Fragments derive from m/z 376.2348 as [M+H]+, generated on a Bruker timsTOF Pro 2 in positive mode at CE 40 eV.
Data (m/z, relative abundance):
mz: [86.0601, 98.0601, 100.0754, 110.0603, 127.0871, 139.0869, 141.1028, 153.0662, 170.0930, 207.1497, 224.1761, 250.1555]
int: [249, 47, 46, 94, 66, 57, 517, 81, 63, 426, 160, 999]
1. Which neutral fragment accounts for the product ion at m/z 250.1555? C6H10N2O
2. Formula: C19H29N5O3
3. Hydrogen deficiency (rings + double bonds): 8
4. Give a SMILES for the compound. CCc1onc(C)c1NC(=O)NC1CCC(N2CCN3C(=O)CCC3C2)C1
